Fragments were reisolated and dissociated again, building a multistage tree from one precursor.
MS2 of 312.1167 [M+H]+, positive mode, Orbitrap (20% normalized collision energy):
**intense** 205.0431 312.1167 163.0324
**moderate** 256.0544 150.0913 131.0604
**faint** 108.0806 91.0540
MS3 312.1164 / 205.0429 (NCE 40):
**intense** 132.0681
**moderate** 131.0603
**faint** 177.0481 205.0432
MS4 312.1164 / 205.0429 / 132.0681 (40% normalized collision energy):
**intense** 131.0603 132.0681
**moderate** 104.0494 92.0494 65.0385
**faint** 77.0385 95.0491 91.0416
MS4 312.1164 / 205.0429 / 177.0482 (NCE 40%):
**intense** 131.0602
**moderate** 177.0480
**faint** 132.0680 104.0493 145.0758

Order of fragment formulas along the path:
C17H18N3OS+, minus C7H9N gives C10H9N2OS+, minus C2HOS gives C8H8N2+
C17H18N3OS+, minus C7H9N gives C10H9N2OS+, minus CO gives C9H9N2S+
Q: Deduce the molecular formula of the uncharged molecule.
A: C17H17N3OS
Q: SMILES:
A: c1cccc2[nH]c(CSCC(=O)NCc3ccccc3)nc12
Q: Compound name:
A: 2-[(1H-benzimidazol-2-ylmethyl)sulfanyl]-N-benzylacetamide
